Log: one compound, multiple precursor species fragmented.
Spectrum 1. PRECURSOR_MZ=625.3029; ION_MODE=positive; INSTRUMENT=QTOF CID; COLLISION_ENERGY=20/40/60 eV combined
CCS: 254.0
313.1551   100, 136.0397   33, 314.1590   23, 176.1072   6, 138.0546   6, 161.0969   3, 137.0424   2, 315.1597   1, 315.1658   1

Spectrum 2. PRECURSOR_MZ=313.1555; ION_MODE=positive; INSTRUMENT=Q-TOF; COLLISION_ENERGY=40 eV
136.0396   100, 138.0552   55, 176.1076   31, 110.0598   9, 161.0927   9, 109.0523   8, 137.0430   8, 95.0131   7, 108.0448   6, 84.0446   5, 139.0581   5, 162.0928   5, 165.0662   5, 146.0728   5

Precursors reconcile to 312.1478 from 625.3029 as [2M+H]+, 312.1482 from 313.1555 as [M+H]+.
{"formula": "C18H20N2O3", "fragments": "from the [2M+H]+ precursor, 313.1551 C18H21N2O3+; 176.1072 C11H14NO+; 138.0546 C7H8NO2+; 136.0397 C7H6NO2+", "smiles": "COc1cccc(C2CCCN2C(=O)c2ccc(=O)n(C)c2)c1"}
